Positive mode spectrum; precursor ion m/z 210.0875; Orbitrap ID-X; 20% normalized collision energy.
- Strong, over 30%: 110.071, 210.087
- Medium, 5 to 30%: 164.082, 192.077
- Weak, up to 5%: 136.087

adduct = [M+H]+
neutral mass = 209.0800
candidate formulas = C9H11N3O3 (+0.9 ppm), C7H13F2N3S (+1.9 ppm), C6H12FN3O4 (-4.6 ppm)
formula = C9H11N3O3
fragments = 192.077 C9H10N3O2+, 164.082 C8H10N3O+, 110.071 C5H8N3+
neutral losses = H2O (water) to 192.077, CH2O2 (formic acid (or H2O + CO)) to 164.082
groups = carboxylic acid, lactam, pyrazole
smiles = N1(c2ccn(C)n2)CC(C(=O)O)CC1=O
